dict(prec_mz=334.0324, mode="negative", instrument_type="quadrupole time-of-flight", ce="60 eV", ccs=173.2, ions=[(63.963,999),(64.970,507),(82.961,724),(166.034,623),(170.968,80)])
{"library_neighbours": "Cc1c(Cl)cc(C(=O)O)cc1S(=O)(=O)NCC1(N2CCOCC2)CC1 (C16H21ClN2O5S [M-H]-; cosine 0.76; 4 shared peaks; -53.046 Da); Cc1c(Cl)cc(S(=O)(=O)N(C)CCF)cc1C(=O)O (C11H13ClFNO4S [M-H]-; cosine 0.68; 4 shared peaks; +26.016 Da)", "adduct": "[M-H]-", "formula": "C13H15ClFNO4S", "smiles": "Cc1c(Cl)cc(S(=O)(=O)N2CCCC(F)C2)cc1C(=O)O", "name": "3-chloro-5-[(3-fluoropiperidin-1-yl)sulfonyl]-2-methylbenzoic acid"}
